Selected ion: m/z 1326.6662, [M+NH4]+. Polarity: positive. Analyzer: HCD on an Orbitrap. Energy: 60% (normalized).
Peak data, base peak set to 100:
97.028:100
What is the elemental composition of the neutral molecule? C62H100O29. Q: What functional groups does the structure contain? ester, alcohol, glycoside. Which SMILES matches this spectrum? CC1OC(OC2C(OC(=O)C34CCC(C)(C)CC3C3=CCC5C6(C)CCC(OC7OC(COC8OCC(O)C(O)C8O)C(O)C(O)C7O)C(C)(C)C6CCC5(C)C3(C)CC4O)OCC(O)C2O)C(O)C(O)C1OC1OCC(O)C(OC2OCC(O)C(O)C2O)C1O. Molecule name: Astersaponin F.
